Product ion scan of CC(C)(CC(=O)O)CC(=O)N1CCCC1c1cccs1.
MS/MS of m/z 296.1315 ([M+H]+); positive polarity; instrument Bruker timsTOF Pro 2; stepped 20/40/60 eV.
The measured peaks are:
70.0655 32
77.0390 6
83.0495 7
91.0546 9
97.0110 50
103.0547 22
114.0919 5
135.0267 11
137.0424 100
139.0380 5
142.0868 17
143.0709 8
194.1179 5
278.1216 80
296.1319 12
Ion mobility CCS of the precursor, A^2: 163.7
